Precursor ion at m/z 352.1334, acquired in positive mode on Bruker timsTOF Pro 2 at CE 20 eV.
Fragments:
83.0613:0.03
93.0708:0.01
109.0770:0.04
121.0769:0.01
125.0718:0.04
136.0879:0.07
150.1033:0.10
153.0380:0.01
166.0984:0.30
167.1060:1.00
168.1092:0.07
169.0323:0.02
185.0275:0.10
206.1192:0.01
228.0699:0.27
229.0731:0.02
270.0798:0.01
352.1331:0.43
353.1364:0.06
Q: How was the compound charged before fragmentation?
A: [M+H]+
Q: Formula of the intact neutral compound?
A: C16H21N3O4S
Q: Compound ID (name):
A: 4-(2-methoxy-5-methylbenzenesulfonyl)-2-(1-methyl-1H-pyrazol-4-yl)morpholine
Q: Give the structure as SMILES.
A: COc1ccc(C)cc1S(=O)(=O)N1CCOC(c2cnn(C)c2)C1
